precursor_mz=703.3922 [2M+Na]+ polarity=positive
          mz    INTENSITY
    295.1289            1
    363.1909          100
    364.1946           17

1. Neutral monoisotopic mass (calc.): 340.2012
2. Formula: C18H24N6O
3. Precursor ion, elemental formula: C36H48N12NaO2+
4. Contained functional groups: amide; pyrrolidine; pyrazole
5. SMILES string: O=C(NCC1CCCN1c1cccnn1)c1ccnn1C1CCCC1
6. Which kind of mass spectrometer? Bruker timsTOF Pro 2
7. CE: 40 eV
8. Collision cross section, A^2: 253.1
